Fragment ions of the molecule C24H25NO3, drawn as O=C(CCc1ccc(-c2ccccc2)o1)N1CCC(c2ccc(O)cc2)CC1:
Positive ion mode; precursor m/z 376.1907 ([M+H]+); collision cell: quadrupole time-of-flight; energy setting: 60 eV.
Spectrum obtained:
strong (>30%): 128.062 129.070 157.065
medium (5-30%): 77.039 84.081 105.034 107.049 127.054 133.065 178.123
weak (<5%): 79.018 91.055 105.070 115.054 119.049 132.057 143.085 146.073 153.069 161.096
Ion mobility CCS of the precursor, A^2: 199.4
